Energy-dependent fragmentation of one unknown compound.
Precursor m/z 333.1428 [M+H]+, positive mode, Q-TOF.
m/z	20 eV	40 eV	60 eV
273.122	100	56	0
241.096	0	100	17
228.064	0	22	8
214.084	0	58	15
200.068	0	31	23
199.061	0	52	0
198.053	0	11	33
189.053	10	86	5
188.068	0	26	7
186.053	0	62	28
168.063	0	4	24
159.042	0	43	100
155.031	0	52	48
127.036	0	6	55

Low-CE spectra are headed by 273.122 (C13H16F3N2O+); high-CE spectra are headed by 159.042 (C8H6F3+).
- Chemical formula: C15H19F3N2O3
- What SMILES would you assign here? COC(C(=O)N1CCN(OC)CC1)c1ccccc1C(F)(F)F
